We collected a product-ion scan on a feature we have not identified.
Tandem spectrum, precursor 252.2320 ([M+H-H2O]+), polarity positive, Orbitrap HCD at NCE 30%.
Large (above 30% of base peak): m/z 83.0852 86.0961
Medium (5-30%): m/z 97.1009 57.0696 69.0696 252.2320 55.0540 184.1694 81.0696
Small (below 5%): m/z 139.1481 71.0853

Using [M+H-H2O]+, the arithmetic 252.2320 + 17.0033 gives 269.2353 Da for M.
C16H31NO2 is the only composition matching at 5 ppm (delta -0.7 ppm, RDBE 2).
Interpretation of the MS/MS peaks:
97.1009 C7H13+, loss of C9H17NO
86.0961 C5H12N+, loss of C11H18O
83.0852 C6H11+, loss of C10H19NO
69.0696 C5H9+, loss of C11H21NO
57.0696 C4H9+, loss of C12H21NO; butyl cation
Substructures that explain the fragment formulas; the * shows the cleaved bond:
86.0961 *NCC(*)(C)CC
57.0696 *CCCC
Solution: 4-butyl-N-(2-hydroxy-2-methylbutyl)cyclohexane-1-carboxamide (C16H31NO2), SMILES CCCCC1CCC(C(=O)NCC(C)(O)CC)CC1.
